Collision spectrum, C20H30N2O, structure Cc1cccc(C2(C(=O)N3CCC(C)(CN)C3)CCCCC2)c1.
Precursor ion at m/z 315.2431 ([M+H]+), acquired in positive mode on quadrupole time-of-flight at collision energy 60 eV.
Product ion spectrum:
mass | 77.0392 | 79.0549 | 103.0548 | 105.0702 | 131.0864
int | 7 | 11 | 7 | 100 | 3
ion | C6H5+ | C6H7+ | C8H7+ | C8H9+ | C10H11+
CCS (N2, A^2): 178.1
